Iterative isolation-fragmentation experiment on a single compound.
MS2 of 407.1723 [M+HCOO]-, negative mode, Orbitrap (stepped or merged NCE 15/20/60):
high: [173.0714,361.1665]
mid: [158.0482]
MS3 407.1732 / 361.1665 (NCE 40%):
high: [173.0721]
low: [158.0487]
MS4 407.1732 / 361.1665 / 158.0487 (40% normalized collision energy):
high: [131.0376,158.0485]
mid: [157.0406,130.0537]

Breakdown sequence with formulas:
C22H23N4O4-, minus CH2O2 gives C21H21N4O2-, minus C12H15N2O gives C9H6N2O-
Formula	C21H22N4O2
Smiles	Cn1c(=O)ccc2ccc(NC(=O)NCCN3CCc4ccccc43)cc21
